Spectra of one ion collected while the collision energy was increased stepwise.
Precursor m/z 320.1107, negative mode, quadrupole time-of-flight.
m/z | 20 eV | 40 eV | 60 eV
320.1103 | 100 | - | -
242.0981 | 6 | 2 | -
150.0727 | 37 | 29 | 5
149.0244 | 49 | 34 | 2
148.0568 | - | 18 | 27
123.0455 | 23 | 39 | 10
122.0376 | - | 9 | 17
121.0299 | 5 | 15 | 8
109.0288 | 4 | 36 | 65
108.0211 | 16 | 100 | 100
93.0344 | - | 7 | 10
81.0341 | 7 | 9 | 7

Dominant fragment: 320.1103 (C17H16F2NO3-) at low energy, 108.0211 (C6H4O2-) at high energy.
Ion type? [M-H]-
Which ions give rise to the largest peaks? 150.0727 C9H9FN-, 149.0244 C8H5O3-, 148.0568 C9H7FN-, 123.0455 C7H7O2-, 122.0376 C7H6O2-, 121.0299 C7H5O2-, 109.0288 C6H5O2-, 108.0211 C6H4O2-
What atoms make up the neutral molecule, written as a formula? C17H17F2NO3
Annotation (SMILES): CC(CNC(=O)COc1ccccc1O)c1ccc(F)cc1F
